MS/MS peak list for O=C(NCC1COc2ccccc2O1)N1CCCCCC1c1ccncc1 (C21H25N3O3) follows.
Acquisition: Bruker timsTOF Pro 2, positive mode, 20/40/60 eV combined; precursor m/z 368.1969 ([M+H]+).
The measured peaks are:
80.050|9 "C5H6N+";
93.058|4 "C6H7N+";
98.097|4 "C6H12N+";
106.065|4 "C7H8N+";
147.094|5 "C9H11N2+";
175.124|100 "C11H15N2+";
203.119|12 "C12H15N2O+";
368.198|76 "C21H26N3O3+"
Collision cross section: 186.6
